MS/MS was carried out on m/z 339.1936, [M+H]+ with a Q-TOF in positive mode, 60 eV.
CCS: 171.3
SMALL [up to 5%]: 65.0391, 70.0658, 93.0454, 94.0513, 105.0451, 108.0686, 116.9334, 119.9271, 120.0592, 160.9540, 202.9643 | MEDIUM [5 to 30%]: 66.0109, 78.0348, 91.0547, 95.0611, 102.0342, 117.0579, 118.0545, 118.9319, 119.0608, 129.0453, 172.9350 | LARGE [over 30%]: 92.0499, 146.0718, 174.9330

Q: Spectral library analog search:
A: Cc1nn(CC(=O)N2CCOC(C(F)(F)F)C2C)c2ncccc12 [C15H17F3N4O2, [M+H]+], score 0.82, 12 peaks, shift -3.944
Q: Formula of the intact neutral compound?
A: C18H22N6O
Q: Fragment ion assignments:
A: 146.0718 C8H8N3+; 119.0608 C7H7N2+; 118.0545 C7H6N2+; 117.0579 C8H7N+; 92.0499 C6H6N+
Q: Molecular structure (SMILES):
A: O=C(Cn1nc(C)c2cccnc21)N1CCCC(c2ccnn2C)C1
